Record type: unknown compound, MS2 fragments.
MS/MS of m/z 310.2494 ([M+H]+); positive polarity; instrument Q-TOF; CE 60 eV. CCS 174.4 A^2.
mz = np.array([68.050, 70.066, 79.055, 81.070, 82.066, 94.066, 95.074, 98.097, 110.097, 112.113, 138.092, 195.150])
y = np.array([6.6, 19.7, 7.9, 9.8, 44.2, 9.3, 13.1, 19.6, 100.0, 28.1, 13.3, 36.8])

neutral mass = 309.2416
precursor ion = C17H32N3O2+
fragments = 195.150 C11H19N2O+, 112.113 C7H14N+, 110.097 C7H12N+, 82.066 C5H8N+, 70.066 C4H8N+
formula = C17H31N3O2
rdbe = 4
groups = amide, tertiary amine, piperidine, morpholine
smiles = C=CCNC(=O)CN1CCC(CN2CC(C)OC(C)C2)CC1
